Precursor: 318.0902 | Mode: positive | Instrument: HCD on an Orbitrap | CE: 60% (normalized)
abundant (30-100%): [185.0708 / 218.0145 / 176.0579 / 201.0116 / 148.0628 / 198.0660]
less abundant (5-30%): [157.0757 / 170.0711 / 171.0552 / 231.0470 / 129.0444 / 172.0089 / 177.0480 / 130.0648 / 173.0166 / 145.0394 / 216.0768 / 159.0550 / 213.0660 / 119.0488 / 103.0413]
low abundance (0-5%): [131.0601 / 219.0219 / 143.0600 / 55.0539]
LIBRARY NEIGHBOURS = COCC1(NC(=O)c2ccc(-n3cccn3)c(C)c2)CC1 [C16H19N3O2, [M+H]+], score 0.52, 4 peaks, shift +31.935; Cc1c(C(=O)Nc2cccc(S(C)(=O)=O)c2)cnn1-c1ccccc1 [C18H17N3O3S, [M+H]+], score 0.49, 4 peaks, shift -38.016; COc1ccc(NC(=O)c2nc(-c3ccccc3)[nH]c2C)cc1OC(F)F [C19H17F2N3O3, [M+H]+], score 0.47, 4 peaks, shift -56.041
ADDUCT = [M+H]+
FORMULA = C15H15N3O3S
FRAGMENTS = 201.0116 C10H5N2OS+; 198.0660 C11H8N3O+; 170.0711 C10H8N3+
GROUPS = ester; methoxy; thioether; benzene ring; indole; pyrimidine
SMILES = COC(=O)C(C)Sc1nc2c([nH]c3ccccc32)c(=O)n1C
